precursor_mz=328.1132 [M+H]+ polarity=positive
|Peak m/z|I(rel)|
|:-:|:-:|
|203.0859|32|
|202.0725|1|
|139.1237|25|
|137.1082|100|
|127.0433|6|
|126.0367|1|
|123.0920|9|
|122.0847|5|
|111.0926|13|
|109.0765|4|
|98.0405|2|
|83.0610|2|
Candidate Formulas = C8H17F4N3O6 (+1.8 ppm), C14H18FN3O3S (+1.9 ppm), C13H17N3O7 (-2.2 ppm), C11H20Cl2FN5O (+9.3 ppm); 57 CHNOPSFCl formulas within 10 ppm
Formula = C14H18FN3O3S
Smiles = c1c(F)ccc(O)c1NS(=O)(=O)c1c(CC)nn(C)c1CC
Instrument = Bruker timsTOF Pro 2
Collision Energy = 40 eV
Ccs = 170.4
